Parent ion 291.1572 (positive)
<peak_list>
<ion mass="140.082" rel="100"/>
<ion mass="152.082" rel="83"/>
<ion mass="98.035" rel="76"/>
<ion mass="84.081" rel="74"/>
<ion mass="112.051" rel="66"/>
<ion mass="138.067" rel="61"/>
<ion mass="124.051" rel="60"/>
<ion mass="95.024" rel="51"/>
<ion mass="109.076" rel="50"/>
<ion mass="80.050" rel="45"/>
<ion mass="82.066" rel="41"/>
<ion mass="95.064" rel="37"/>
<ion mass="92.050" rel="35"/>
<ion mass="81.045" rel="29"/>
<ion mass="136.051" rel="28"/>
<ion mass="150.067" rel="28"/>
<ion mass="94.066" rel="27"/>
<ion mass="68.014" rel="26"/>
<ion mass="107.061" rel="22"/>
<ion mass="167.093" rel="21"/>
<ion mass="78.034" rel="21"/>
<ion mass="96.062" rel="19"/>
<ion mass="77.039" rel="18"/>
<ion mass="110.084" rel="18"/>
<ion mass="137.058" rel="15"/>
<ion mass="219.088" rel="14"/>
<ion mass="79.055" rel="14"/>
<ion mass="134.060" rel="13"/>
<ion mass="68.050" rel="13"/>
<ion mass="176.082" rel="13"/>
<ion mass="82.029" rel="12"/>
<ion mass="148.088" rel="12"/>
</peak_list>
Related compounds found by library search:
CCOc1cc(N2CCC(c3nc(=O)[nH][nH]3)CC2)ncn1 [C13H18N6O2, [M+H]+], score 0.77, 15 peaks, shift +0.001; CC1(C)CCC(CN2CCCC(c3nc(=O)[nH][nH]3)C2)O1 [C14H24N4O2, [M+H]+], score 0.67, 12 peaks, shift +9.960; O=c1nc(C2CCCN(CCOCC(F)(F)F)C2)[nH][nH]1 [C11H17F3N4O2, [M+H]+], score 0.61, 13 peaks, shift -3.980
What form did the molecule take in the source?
[M+H]+
Neutral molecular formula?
C13H18N6O2
Which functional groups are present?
piperidine, pyrimidine
Putative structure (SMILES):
CCOc1cc(N2CCCC(c3nc(=O)[nH][nH]3)C2)ncn1
Instrument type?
Bruker timsTOF Pro 2
Which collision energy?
60 eV
Collision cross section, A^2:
168.0
